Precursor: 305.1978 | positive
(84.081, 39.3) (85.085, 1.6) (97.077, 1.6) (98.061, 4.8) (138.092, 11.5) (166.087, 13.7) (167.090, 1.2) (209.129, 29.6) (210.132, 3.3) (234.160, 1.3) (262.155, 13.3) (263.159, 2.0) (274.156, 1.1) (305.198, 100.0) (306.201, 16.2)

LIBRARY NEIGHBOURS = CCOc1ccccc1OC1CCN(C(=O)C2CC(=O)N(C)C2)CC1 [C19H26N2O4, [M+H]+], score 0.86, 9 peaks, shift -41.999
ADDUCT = [M+H]+
CANDIDATE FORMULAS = C13H25FN4O3 (-1.8 ppm), C16H24N4O2 (+2.0 ppm), C15H29ClN2O2 (-4.1 ppm), C11H24F4N4O (+6.2 ppm), C15H28O6 (+6.4 ppm); 12 CHNOPSFCl formulas within 10 ppm
FORMULA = C16H24N4O2
SMILES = Cc1cc(C)n(C2CCCN(C(=O)C3CC(=O)N(C)C3)C2)n1
INSTRUMENT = Bruker timsTOF Pro 2
COLLISION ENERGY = stepped 20/40/60 eV
CCS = 168.5
